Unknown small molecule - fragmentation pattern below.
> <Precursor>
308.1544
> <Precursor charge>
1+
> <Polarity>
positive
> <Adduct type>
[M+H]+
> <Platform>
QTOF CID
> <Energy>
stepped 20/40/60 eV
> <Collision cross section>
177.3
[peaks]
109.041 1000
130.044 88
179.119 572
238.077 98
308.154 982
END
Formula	C14H21N5OS
Groups	amide; pyrazole
Smiles	CCc1nnc(NC(=O)c2cc(C)n(C(CC)CC)n2)s1
Name	N-(5-ethyl-1,3,4-thiadiazol-2-yl)-5-methyl-1-(pentan-3-yl)-1H-pyrazole-3-carboxamide
